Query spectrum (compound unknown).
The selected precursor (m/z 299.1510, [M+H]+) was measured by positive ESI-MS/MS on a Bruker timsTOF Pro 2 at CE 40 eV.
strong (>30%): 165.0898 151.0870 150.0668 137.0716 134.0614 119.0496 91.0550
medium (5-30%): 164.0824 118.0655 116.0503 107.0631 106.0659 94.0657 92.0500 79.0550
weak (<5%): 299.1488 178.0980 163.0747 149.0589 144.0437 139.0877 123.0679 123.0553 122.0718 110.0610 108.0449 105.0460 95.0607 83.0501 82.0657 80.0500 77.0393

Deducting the [M+H]+ adduct from the precursor gives 299.1510 - 1.0073 = 298.1437 Da.
Considering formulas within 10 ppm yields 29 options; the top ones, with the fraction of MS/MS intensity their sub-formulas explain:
C13H19FN4O3 -1.3 ppm, 100%
C16H18N4O2 +2.5 ppm, 99%
C14H23N2O3P -3.0 ppm, 100%
C9H15FN10O +7.7 ppm, 100%
Fragment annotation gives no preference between C16H18N4O2 and C13H19FN4O3; C16H18N4O2 is the formula (+2.5 ppm, RDBE 10).
Can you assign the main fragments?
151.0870 C8H11N2O+, loss of C8H8N2O
150.0668 C7H8N3O+, loss of C9H11NO
137.0716 C7H9N2O+, loss of C9H10N2O
134.0614 C8H8NO+, loss of C8H11N3O
119.0496 C8H7O+, loss of C8H12N4O
Fragment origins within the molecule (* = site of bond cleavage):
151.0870 *CCc1nnc(OC)cc1C*
150.0668 *Oc1cc2c(nn1)CCN(*)C2
134.0614 *Cc1cccc(C(N)=O)c1
119.0496 *Cc1cccc(C(*)=O)c1
Taken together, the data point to 3-({3-methoxy-5H,6H,7H,8H-pyrido[4,3-c]pyridazin-6-yl}methyl)benzamide (C16H18N4O2; COc1cc2c(nn1)CCN(Cc1cccc(C(N)=O)c1)C2).
